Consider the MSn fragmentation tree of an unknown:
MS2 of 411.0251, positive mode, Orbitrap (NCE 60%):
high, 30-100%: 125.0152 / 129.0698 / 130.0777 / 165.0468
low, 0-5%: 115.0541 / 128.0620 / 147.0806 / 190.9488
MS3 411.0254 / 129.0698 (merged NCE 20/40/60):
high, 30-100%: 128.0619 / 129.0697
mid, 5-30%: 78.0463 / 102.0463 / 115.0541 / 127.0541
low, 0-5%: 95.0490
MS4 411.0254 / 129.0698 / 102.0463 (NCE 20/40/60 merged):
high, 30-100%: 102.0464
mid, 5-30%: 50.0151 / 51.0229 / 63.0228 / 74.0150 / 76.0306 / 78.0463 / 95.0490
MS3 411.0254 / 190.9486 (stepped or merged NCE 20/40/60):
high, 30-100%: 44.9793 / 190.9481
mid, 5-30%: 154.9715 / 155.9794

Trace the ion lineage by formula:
C19H18Cl3N2S+, minus C9H9Cl3N2S gives C10H9+, minus C2H3 gives C8H6+
C19H18Cl3N2S+, minus C12H13ClN2 gives C7H5Cl2S+
ADDUCT	[M+H]+
FORMULA	C19H17Cl3N2S
CLASS	Phenylbutylamines
SMILES	Clc1ccc(CCC(Cn2ccnc2)Sc2c(Cl)cccc2Cl)cc1
NAME	Butoconazole
